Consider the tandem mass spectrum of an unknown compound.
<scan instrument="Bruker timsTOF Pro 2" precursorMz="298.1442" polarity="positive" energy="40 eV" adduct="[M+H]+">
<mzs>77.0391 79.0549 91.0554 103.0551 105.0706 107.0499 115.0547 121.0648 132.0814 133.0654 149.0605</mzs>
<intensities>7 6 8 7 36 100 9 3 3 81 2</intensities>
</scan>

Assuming [M+H]+, subtracting the adduct gives 298.1442 - 1.0073 = 297.1369 Da for the neutral.
10 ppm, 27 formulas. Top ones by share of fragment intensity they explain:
C11H19N7OS -0.9 ppm, 100%
C18H19NO3 +1.4 ppm, 100%
C15H20FNO4 -2.4 ppm, 100%
C13H20ClN5O +4.3 ppm, 100%
Rather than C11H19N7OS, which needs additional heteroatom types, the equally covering C18H19NO3 is selected (+1.4 ppm, RDBE 10).
Can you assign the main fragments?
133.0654 C9H9O+, loss of C9H11NO2
121.0648 C8H9O+, loss of C10H11NO2
115.0547 C9H7+, loss of C9H13NO3
107.0499 C7H7O+, loss of C11H13NO2; hydroxybenzyl
105.0706 C8H9+, loss of C10H11NO3
103.0551 C8H7+, loss of C10H13NO3
91.0554 C7H7+, loss of C11H13NO3; benzyl/tropylium
79.0549 C6H7+, loss of C12H13NO3
77.0391 C6H5+, loss of C12H15NO3; phenyl
Bond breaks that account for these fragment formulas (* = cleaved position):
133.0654 *C1c2ccccc2CC1O
121.0648 *CCc1ccc(O)cc1
115.0547 *C1Cc2ccccc2C1*
107.0499 *Cc1ccc(O)cc1
Spectrum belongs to N-[(1R,2S)-2-hydroxy-2,3-dihydro-1H-inden-1-yl]-3-(4-hydroxyphenyl)propanamide (C18H19NO3); structure given as O=C(CCc1ccc(O)cc1)NC1c2ccccc2CC1O.
